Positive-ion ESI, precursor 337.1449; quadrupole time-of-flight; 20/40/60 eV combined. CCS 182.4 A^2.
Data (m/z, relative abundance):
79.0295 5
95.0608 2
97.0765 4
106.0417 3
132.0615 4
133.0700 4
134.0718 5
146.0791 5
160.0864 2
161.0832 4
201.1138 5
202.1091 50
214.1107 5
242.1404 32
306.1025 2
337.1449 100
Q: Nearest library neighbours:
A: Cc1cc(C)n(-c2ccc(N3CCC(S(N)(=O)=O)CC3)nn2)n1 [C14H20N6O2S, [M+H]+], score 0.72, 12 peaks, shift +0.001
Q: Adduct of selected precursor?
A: [M+H]+
Q: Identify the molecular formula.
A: C14H20N6O2S
Q: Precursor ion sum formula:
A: C14H21N6O2S+
Q: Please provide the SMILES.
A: CNS(=O)(=O)C1CCN(c2ccc(-n3nc(C)cc3C)nn2)C1
